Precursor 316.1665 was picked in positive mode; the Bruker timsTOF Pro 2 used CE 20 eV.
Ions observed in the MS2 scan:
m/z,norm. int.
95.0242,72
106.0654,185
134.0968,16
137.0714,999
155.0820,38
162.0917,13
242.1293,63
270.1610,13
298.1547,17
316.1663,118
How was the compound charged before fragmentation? [M+H]+. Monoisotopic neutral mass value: 315.1583. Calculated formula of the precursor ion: C17H22N3O3+. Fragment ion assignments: 242.1293 C14H16N3O+, 137.0714 C7H9N2O+, 106.0654 C7H8N+, 95.0242 C4H3N2O+. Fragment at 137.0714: C7H9N2O+. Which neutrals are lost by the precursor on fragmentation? C3H6O2 (C3H6O2 (methyl acetate or propionic acid)) to 242.1293. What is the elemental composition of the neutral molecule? C17H21N3O3. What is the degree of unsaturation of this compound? 9. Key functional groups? carboxylic acid; amide; benzene ring; pyrazole. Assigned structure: CC(Cc1ccc(NC(=O)c2ccn(C(C)C)n2)cc1)C(=O)O.
